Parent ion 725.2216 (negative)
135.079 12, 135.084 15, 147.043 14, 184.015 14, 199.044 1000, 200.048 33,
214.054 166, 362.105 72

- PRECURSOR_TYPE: [2M-H]-
- Neutral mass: 363.1140
- Formula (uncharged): C18H21NO5S
- Peak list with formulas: 214.054 C9H12NO3S-; 199.044 C9H11O3S-
- How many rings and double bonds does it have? 9
- Suggested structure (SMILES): COc1cc(C)c(S(=O)(=O)NC(Cc2ccccc2)C(=O)O)cc1C
- Instrument: Bruker timsTOF Pro 2
- CE: 60 eV
- Collision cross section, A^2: 253.8
